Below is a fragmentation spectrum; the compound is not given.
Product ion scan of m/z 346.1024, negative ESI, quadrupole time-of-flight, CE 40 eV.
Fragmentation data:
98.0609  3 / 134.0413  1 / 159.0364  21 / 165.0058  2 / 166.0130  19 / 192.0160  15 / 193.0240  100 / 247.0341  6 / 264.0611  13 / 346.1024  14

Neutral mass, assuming [M-H]-: 346.1024 + 1.0073 = 347.1097 Da.
Exam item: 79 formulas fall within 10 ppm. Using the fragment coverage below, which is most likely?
C15H20F2NO4P -0.4 ppm, 100%
C14H16F3N3O4 +1.1 ppm, 100%
C12H13N9O4 +1.8 ppm, 100%
C17H18FN3O2S -2.0 ppm, 100%
C10H18N7O5P -3.0 ppm, 100%
Coverage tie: C17H18FN3O2S and C12H13N9O4. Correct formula C17H18FN3O2S, mass error -2.0 ppm, RDBE 10.
How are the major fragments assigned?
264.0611 C12H11FN3OS-, loss of C5H6O
193.0240 C9H6FN2S-, loss of C8H11NO2
192.0160 C9H5FN2S-, loss of C8H12NO2
Likely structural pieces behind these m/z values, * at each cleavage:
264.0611 *NCCC(=O)Nc1scnc1-c1ccc(F)cc1
193.0240 *Nc1scnc1-c1ccc(F)cc1
192.0160 *Nc1scnc1-c1ccc(F)cc1
Identified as CC1CC1C(=O)NCCC(=O)Nc1scnc1-c1ccc(F)cc1 (molecular formula C17H18FN3O2S).
